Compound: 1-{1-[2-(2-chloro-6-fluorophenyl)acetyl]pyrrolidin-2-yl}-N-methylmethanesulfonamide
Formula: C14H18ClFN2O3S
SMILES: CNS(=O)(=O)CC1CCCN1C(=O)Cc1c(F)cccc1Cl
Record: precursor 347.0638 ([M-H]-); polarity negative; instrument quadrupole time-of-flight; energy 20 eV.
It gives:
93.9974 166 CH4NO2S-
108.0131 98 C2H6NO2S-
166.0052 77 C8H5ClNO-
168.9866 95
177.0710 999
203.0500 28 C7H11N2O3S-
232.0508 29
232.0552 30
296.0143 22 C13H11ClNO3S-
347.0631 29 C14H17ClFN2O3S-
Collision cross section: 179.9
